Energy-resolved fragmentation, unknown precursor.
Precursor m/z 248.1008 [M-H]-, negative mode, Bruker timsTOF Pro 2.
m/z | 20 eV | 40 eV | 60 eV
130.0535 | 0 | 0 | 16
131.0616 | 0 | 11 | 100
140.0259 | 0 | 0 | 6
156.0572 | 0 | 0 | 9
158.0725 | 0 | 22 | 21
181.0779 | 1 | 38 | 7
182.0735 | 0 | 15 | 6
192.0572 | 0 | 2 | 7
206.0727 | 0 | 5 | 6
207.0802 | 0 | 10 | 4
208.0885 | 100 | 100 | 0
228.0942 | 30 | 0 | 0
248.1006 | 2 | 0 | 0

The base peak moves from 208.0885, C13H10N3-, at the lowest energy to 131.0616, C8H7N2-, at the highest.
1. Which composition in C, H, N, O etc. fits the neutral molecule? C13H13F2N3
2. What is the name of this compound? N-(3,3-difluorocyclobutyl)-6-methylquinazolin-4-amine
3. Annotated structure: Cc1ccc2ncnc(NC3CC(F)(F)C3)c2c1
